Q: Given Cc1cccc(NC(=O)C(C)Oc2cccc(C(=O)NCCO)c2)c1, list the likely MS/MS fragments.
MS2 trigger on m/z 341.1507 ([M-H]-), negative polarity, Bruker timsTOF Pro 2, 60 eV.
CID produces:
92.0278 [14]
93.0350 [100]
106.0666 [18]
107.0514 [11]
119.0510 [3]
121.0292 [15]
122.0604 [2]
132.0447 [7]
136.0403 [9]
146.0258 [2]
147.0319 [2]
148.0397 [17]
150.0564 [36]
160.0408 [28]
162.0556 [9]
178.0506 [30]
180.0671 [26]
180.0792 [4]
182.0974 [9]
237.1036 [3]
